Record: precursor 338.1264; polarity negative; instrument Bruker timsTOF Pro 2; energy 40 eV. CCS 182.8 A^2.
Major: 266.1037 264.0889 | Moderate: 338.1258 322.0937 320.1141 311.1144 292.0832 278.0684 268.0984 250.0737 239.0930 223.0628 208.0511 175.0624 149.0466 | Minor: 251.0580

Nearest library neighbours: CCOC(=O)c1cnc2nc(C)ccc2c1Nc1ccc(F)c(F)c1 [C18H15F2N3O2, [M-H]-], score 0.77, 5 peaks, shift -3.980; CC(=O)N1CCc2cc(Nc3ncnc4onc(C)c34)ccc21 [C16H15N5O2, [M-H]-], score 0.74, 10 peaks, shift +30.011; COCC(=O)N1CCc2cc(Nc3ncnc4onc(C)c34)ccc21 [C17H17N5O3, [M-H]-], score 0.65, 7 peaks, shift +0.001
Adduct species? [M-H]-
What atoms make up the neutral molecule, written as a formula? C17H17N5O3
What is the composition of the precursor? C17H16N5O3-
Moieties: amide; methoxy; aniline nitrogen; benzene ring; pyrimidine
Annotated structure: COCC(=O)N1CCc2c(Nc3ncnc4onc(C)c34)cccc21
Compound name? 2-methoxy-1-[4-({3-methyl-[1,2]oxazolo[5,4-d]pyrimidin-4-yl}amino)-2,3-dihydro-1H-indol-1-yl]ethan-1-one
